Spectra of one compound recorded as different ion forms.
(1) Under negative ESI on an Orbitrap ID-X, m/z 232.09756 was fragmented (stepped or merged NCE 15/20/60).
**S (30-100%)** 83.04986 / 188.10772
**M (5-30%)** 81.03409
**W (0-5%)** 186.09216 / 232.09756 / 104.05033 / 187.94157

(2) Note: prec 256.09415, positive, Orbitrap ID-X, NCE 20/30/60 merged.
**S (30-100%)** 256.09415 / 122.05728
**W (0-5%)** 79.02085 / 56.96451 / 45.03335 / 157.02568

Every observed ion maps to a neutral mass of 233.1048 from 232.09756 as [M-H]-; 233.1049 from 256.09415 as [M+Na]+.
Formula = C13H15NO3
Fragments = from the [M-H]- precursor, 188.10772 C12H14NO-; 186.09216 C12H12NO-; 83.04986 C5H7O-; 81.03409 C5H5O-
Smiles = O=C(O)C(c1ccccc1)N1CCCCC1=O
